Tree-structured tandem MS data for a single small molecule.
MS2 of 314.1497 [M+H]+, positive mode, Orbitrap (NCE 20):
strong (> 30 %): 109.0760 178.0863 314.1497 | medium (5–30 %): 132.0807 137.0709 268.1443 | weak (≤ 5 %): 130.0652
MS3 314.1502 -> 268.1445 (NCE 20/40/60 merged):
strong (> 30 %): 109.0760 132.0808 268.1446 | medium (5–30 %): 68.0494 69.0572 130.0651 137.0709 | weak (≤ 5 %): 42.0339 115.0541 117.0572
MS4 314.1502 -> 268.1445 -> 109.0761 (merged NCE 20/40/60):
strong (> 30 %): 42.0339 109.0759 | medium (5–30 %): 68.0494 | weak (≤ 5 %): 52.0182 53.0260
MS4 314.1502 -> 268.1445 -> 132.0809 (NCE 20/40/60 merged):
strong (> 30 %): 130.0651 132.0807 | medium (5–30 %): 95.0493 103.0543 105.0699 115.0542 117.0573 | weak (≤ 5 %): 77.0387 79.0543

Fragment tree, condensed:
C17H20N3O3+ -(CH2O2)-> C16H18N3O+ -(C10H9NO)-> C6H9N2+
C17H20N3O3+ -(CH2O2)-> C16H18N3O+ -(C7H8N2O)-> C9H10N+
1. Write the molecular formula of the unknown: C17H19N3O3
2. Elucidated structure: Cc1n[nH]c(C)c1CC(=O)N1Cc2ccccc2C(C(=O)O)C1
